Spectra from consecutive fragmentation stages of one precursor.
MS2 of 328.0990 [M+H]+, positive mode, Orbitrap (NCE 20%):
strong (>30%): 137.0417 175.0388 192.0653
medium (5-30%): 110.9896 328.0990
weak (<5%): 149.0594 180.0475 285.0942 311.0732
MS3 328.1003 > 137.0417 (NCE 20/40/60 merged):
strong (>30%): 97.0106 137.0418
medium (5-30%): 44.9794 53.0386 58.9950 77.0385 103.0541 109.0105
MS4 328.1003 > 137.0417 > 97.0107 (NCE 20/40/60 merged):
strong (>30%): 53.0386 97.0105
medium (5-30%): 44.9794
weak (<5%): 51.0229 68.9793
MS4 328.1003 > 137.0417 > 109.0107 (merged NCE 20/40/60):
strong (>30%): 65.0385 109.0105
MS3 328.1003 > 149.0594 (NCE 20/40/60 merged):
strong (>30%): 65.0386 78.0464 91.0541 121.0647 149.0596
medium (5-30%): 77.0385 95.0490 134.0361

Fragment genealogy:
C18H18NO3S+ -(C10H9NO3)-> C8H9S+ -(C3H4)-> C5H5S+
C18H18NO3S+ -(C10H9NO3)-> C8H9S+ -(C2H4)-> C6H5S+
C18H18NO3S+ -(C9H9NOS)-> C9H9O2+
- Which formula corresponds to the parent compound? C18H17NO3S
- Structure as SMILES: COc1cccc2cc(C(=O)NCC3(c4ccsc4)CC3)oc12
